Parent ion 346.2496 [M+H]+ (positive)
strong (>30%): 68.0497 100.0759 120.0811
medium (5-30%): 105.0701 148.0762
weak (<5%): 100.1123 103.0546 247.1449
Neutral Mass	345.2416
Formula	C20H31N3O2
Smiles	COC1CNC(C(=O)NCC(c2ccccc2)N2CCC(C)CC2)C1
Name	(2R,4S)-4-methoxy-N-[2-(4-methylpiperidin-1-yl)-2-phenylethyl]pyrrolidine-2-carboxamide
Instrument	Bruker timsTOF Pro 2
Collision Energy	40 eV
Ccs	189.2
